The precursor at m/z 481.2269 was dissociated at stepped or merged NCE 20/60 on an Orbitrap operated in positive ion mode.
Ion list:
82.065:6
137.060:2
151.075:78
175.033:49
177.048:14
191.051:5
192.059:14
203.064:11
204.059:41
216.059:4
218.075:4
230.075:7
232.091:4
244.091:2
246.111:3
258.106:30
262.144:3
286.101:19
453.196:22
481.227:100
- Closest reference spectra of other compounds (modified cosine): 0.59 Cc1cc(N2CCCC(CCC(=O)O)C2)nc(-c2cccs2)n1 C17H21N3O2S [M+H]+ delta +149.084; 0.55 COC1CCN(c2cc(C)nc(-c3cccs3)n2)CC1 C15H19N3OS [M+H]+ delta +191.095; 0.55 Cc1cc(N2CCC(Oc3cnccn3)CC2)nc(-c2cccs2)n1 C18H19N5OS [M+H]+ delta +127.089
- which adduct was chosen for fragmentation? [M+H]+
- Formula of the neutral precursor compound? C26H32N4O3S
- Top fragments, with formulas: 453.196 C24H29N4O3S+; 286.101 C15H16N3OS+; 258.106 C14H16N3S+; 204.059 C10H10N3S+; 192.059 C9H10N3S+; 177.048 C9H9N2S+; 175.033 C9H7N2S+; 151.075 C9H11O2+
- Which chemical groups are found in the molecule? amide; methoxy; benzene ring; piperidine; thiophene; pyrimidine
- Name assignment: 1-{2-CYCLOBUTYL-5-METHYLTHIENO[3,4-D]PYRIMIDIN-4-YL}-N-[(3,5-DIMETHOXYPHENYL)METHYL]PIPERIDINE-4-CARBOXAMIDE
- Structural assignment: COc1cc(CNC(=O)C2CCN(c3nc(C4CCC4)nc4csc(C)c34)CC2)cc(OC)c1
